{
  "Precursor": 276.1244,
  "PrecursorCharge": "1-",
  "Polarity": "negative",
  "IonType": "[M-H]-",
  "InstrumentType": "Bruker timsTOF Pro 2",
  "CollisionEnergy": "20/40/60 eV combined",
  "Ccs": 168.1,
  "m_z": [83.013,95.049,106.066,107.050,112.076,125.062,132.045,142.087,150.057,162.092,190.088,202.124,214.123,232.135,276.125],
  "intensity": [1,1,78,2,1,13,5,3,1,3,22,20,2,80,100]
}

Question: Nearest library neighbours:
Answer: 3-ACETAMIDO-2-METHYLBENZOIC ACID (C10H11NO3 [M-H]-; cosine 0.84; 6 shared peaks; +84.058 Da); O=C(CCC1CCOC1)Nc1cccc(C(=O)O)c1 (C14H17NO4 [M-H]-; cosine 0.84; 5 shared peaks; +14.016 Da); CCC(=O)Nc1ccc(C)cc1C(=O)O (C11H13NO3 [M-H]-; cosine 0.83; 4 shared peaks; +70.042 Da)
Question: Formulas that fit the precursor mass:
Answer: C15H19NO4 (+1.0 ppm), C8H16F5N5 (-3.3 ppm), C16H15N5 (-3.9 ppm), C10H20ClN5O2 (+4.1 ppm), C13H24FNS2 (-6.3 ppm); 15 CHNOPSFCl formulas within 10 ppm
Question: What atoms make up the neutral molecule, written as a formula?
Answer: C15H19NO4
Question: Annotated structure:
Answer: Cc1ccc(C(=O)O)cc1NC(=O)CCC1CCCO1
